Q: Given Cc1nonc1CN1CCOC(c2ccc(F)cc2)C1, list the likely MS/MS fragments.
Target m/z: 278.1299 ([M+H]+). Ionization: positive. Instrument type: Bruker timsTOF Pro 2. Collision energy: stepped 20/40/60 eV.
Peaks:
m/z	Int.
101.039	0.05
103.055	0.09
109.046	0.12
121.046	0.07
123.062	0.13
130.066	0.07
133.046	0.16
135.050	0.26
137.065	0.07
138.072	0.04
140.082	0.10
148.056	0.45
150.072	1.00
162.072	0.02
176.088	0.04
181.090	1.00
194.098	0.24
221.109	0.36
237.104	0.06
278.130	0.69
